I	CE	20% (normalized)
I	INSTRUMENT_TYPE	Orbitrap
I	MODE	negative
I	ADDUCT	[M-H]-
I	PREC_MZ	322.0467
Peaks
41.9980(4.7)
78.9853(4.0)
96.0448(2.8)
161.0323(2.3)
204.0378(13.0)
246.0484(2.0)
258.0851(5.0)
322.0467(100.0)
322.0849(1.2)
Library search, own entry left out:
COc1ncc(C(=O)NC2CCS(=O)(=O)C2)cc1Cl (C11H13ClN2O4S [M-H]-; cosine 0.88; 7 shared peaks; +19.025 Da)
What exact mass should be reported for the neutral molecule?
323.0551
Based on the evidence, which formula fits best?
C11H12F3N3O3S
Determine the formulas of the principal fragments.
258.0851 C11H11F3N3O-; 78.9853 CH3O2S-; 41.9980 CNO-
Total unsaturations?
6
Q: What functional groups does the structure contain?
amide; sulfone; pyrimidine; trifluoromethyl
Q: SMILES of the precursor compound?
Cc1nc(C(=O)NC2CCS(=O)(=O)C2)cc(C(F)(F)F)n1
